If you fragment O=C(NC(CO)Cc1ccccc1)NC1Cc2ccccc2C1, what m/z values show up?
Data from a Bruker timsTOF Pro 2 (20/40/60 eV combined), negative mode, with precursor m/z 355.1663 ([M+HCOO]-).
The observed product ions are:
HIGH (>30%): 175.0876,193.0975,309.1607
MID (5-30%): 115.0565,355.1654
CCS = 192.5
